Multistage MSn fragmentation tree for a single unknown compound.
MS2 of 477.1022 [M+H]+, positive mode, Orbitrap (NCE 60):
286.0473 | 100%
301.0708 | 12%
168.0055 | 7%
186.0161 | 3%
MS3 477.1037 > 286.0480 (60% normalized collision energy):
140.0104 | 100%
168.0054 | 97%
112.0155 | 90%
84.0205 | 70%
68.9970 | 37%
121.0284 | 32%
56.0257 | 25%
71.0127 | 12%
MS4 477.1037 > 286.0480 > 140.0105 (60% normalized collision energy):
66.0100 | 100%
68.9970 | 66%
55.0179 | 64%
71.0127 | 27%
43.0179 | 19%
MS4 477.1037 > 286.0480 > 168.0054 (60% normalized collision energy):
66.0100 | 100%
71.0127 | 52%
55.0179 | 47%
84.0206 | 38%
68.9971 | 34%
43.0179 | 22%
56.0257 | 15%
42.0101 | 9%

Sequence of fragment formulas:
C22H21O12+ -(C7H11O6)-> C15H10O6+ -(C9H6O2)-> C6H4O4+
Formula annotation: C22H20O12. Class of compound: Flavonoid glycosides. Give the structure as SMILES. COc1c(OC2OC(C(=O)O)C(O)C(O)C2O)cc2oc(-c3ccc(O)cc3)cc(=O)c2c1O. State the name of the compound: 6-O-Methylscutellarin.
